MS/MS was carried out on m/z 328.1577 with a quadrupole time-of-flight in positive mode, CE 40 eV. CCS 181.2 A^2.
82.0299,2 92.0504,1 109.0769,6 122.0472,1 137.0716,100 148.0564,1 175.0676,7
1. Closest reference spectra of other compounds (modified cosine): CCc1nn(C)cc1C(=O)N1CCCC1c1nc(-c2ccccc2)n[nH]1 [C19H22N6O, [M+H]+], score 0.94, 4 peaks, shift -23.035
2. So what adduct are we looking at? [M+H]+
3. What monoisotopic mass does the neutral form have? 327.1495
4. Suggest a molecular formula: C17H18FN5O
5. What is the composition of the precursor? C17H19FN5O+
6. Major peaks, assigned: 175.0676 C10H8FN2+; 137.0716 C7H9N2O+
7. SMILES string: CCc1nn(C)cc1C(=O)NCc1ccn(-c2ccc(F)cc2)n1
